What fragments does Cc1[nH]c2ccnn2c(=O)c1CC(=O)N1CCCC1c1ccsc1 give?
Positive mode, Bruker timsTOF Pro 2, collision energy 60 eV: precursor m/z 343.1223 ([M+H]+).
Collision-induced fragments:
162.067 100 C8H8N3O+
137.042 7 C8H9S+
134.061 42
133.053 7
118.029 2
108.056 15 C5H6N3+
106.066 24
103.055 3
97.011 9 C5H5S+
79.055 12
77.040 19
Ion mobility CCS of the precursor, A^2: 176.2
